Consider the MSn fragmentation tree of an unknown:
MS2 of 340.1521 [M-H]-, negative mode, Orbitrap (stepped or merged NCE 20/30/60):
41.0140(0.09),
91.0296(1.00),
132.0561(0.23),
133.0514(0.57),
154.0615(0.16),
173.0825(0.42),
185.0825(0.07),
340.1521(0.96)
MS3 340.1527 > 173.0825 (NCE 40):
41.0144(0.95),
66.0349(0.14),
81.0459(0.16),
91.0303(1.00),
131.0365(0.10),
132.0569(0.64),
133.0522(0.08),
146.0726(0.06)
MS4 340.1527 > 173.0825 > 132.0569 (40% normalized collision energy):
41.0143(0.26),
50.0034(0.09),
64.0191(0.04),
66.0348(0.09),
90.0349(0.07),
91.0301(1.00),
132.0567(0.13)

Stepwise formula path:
C16H18N7O2- -(C7H9N3O2)-> C9H9N4- -(C2H3N)-> C7H6N3-
{"formula": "C16H19N7O2", "smiles": "Cn1c(N2CCC(Nc3ncnn4cccc34)C2)cc(=O)n(C)c1=O"}
